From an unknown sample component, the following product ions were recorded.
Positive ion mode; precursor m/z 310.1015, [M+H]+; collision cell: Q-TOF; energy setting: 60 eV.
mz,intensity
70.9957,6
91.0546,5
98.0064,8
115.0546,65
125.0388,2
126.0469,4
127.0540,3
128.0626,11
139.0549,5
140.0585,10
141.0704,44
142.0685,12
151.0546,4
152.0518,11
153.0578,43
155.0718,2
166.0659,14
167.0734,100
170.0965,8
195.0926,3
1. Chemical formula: C17H15N3OS
2. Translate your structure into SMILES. Cc1ccc(-c2cncc(C(=O)NCc3cscn3)c2)cc1
3. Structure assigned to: 5-(4-methylphenyl)-N-[(1,3-thiazol-4-yl)methyl]pyridine-3-carboxamide
